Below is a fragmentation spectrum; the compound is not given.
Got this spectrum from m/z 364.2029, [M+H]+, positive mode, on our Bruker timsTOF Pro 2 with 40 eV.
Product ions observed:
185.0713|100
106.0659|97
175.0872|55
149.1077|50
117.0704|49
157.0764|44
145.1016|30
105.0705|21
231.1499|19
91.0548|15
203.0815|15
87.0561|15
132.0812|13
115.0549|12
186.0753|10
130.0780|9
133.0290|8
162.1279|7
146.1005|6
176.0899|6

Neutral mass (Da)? 363.1947. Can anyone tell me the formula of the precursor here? C22H26N3O2+. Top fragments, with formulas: 185.0713 C11H9N2O+, 175.0872 C10H11N2O+, 106.0659 C7H8N+. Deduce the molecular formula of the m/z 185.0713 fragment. C11H9N2O+. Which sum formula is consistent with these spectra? C22H25N3O2. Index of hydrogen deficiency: 12. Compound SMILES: Cc1ccccc1C1(CNC(=O)N2CCNC(=O)C2c2ccccc2)CC1.
